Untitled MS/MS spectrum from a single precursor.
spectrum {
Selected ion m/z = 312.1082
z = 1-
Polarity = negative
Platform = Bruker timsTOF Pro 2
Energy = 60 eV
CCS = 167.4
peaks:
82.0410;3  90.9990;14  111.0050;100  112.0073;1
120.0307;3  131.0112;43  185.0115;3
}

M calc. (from [M-H]-): 312.1082 + 1.0073 = 313.1155 Da
Mass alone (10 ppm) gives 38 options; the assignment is C13H14F3N5O, error +1.4 ppm, RDBE 8.
Fragment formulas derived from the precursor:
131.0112 C6H2F3-, loss of C7H11N5O
111.0050 C6HF2-, loss of C7H12FN5O
90.9990 C6F-, loss of C7H13F2N5O
Best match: CC(NC(=O)NCc1ncnn1C)c1cc(F)c(F)c(F)c1 [C13H14F3N5O]
